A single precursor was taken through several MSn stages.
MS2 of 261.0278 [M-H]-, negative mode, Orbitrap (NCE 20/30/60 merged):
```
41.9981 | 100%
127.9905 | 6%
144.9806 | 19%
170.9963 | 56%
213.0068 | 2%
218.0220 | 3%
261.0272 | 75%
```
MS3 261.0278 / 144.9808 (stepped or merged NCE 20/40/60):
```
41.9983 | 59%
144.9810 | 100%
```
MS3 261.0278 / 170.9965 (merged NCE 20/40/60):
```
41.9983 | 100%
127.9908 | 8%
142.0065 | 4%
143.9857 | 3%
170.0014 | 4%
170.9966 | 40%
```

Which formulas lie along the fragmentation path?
C9H10ClN2O5-, minus C5H8O3 gives C4H2ClN2O2-
C9H10ClN2O5-, minus C3H6O3 gives C6H4ClN2O2-
- From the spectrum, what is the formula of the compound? C9H11ClN2O5
- Proposed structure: O=c1[nH]c(=O)n(C2CC(O)C(CO)O2)cc1Cl
- What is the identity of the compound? 5-Chloro-2'-deoxyuridine
